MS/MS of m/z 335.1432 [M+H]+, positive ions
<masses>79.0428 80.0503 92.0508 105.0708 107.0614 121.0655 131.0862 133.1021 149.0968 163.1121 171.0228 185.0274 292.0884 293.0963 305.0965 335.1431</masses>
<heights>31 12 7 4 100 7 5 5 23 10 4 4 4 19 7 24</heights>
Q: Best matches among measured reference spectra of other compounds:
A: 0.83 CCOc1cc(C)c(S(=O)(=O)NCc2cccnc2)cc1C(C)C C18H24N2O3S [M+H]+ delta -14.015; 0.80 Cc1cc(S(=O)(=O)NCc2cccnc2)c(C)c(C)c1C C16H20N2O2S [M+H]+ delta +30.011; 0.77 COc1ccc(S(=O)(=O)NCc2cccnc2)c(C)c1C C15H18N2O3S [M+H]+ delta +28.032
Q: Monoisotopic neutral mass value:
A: 334.1351
Q: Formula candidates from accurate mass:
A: C17H22N2O3S (+2.4 ppm), C14H20F6O2 (-2.5 ppm), C14H26ClF3OS (+4.3 ppm), C10H19FN8O2S (+7.0 ppm), C15H21F3N2OS (+9.7 ppm); 63 CHNOPSFCl formulas within 10 ppm
Q: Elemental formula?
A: C17H22N2O3S
Q: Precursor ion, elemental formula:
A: C17H23N2O3S+
Q: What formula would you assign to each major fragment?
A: 305.0965 C15H17N2O3S+; 293.0963 C14H17N2O3S+; 163.1121 C11H15O+; 149.0968 C10H13O+; 121.0655 C8H9O+; 107.0614 C6H7N2+; 80.0503 C5H6N+; 79.0428 C5H5N+
Q: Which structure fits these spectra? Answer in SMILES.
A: n1cccc(CNS(=O)(=O)c2cc(C(C)C)c(OC)cc2C)c1
Q: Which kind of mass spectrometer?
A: Bruker timsTOF Pro 2
Q: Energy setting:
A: 40 eV
Q: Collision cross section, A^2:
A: 187.2
